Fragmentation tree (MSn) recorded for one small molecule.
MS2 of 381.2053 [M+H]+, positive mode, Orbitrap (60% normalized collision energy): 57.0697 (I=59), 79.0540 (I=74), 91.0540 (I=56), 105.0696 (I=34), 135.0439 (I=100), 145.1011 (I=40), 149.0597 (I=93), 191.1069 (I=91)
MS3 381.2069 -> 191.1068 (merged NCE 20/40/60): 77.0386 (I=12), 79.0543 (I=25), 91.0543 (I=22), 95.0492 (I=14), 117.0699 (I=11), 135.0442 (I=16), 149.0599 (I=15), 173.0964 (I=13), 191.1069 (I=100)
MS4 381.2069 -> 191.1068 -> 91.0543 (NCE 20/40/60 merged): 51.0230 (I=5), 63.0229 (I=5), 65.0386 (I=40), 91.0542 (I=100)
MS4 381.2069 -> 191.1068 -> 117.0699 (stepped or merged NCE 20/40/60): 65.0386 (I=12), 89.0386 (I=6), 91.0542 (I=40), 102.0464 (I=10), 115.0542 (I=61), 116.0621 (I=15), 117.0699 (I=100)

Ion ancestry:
C24H29O4+ -(C12H14O2)-> C12H15O2+ -(C5H8O2)-> C7H7+
C24H29O4+ -(C12H14O2)-> C12H15O2+ -(C3H6O2)-> C9H9+
formula: C24H28O4
class: Furanones
name: Levistilide A
smiles: C(CCC)=C1OC(=O)C2=CC3CCC12C1C2=C(CCC31)C(=CCCC)OC2=O
